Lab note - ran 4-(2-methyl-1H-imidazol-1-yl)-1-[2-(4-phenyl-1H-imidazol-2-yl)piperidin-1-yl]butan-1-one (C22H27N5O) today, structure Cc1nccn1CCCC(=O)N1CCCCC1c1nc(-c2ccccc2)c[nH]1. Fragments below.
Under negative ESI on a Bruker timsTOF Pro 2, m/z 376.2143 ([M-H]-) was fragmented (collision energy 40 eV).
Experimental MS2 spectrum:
+++ [> 30 %]: 226.1352 [C14H16N3-]
++ [5–30 %]: 209.1083 [C14H13N2-]	81.0453 [C4H5N2-]
+ [≤ 5 %]: 182.0843 [C12H10N2-]	227.1446
